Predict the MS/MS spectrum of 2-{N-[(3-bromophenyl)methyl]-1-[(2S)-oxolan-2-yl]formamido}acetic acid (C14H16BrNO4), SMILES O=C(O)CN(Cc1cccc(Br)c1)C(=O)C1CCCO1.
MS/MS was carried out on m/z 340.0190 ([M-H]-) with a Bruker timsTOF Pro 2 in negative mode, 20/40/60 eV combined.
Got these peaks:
{"mz": 78.9196, "i": 100.0}
{"mz": 168.9657, "i": 32.1}
{"mz": 278.0199, "i": 4.3}
{"mz": 296.0297, "i": 5.3}
{"mz": 340.0202, "i": 81.2}
Collision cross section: 174.8
